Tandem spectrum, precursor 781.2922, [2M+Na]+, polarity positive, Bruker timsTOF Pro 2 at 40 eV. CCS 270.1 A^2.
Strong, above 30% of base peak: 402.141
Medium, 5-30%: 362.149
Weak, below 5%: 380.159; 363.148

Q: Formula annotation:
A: C19H20F3N3O2
